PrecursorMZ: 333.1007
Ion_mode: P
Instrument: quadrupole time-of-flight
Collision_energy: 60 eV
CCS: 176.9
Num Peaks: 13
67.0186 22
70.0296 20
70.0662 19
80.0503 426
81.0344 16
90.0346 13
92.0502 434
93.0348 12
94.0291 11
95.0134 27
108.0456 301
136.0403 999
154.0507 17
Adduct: [M+H]+
Formula: C17H17ClN2O3
Smiles: Cc1cc(=O)c(C(=O)N2CCC(Oc3cccc(Cl)c3)C2)c[nH]1
